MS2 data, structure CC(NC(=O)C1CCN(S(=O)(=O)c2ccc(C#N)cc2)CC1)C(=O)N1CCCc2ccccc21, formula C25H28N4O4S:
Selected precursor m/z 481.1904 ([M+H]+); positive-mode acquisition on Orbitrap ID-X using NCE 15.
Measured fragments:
134.097[1.00] (C9H12N+)
320.108[0.12]
348.103[0.09]
